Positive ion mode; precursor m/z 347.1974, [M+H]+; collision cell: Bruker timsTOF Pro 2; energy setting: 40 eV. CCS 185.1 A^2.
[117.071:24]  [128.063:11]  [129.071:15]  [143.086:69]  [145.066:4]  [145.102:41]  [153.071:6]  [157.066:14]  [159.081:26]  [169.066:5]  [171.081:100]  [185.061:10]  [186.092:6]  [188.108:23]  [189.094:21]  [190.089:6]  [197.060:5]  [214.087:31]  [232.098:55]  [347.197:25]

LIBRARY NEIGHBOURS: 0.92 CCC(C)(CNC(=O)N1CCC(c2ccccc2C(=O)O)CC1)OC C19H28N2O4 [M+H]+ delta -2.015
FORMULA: C19H26N2O4
SMILES: CCC1(CNC(=O)N2CCC(c3ccccc3C(=O)O)CC2)COC1
NAME: 2-(1-{[(3-ethyloxetan-3-yl)methyl]carbamoyl}piperidin-4-yl)benzoic acid
